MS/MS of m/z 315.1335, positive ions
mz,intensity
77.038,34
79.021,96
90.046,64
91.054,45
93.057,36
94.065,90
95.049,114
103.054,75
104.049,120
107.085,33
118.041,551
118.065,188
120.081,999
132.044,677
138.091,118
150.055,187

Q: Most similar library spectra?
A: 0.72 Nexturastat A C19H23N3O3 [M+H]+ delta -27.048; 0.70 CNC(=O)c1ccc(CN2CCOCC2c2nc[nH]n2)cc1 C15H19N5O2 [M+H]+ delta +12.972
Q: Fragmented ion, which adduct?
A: [M+H]+
Q: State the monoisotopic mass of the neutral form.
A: 314.1267
Q: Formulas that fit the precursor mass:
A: C14H22ClF3O2 (+0.6 ppm), C15H20F2N2OS (-0.7 ppm), C17H18N2O4 (-1.4 ppm), C10H24ClN4O3P (-3.9 ppm); 23 CHNOPSFCl formulas within 5 ppm
Q: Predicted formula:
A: C17H18N2O4
Q: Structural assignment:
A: O=C(NO)c1ccc(CC(=O)N(CCO)c2ccccc2)cc1
Q: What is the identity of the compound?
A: HPOB
Q: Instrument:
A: Orbitrap ID-X
Q: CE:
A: NCE 60
